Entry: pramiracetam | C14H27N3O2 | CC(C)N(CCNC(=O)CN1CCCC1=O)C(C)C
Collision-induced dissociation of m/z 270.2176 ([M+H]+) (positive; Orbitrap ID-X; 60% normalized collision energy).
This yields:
• 69.034	3%
• 70.065	17%
• 86.096	3%
• 98.060	100%
• 169.098	9%
